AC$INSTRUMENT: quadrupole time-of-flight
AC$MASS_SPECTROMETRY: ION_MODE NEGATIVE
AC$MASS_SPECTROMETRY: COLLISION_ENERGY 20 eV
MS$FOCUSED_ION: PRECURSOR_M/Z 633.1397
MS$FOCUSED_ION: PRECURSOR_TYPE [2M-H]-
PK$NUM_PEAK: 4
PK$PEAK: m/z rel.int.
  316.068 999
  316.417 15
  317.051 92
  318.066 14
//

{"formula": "C13H16FNO5S"}
